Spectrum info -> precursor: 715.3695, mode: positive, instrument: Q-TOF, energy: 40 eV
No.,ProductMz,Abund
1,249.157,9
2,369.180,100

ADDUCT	[2M+Na]+
FORMULA	C19H26N2O4
PRECURSOR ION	C38H52N4NaO8+
FRAGMENTS	369.180 C19H26N2NaO4+, 249.157 C12H22N2NaO2+
NAME	1-(2-hydroxybenzoyl)-N-[1-(oxolan-2-yl)propyl]pyrrolidine-2-carboxamide
SMILES	CCC(NC(=O)C1CCCN1C(=O)c1ccccc1O)C1CCCO1
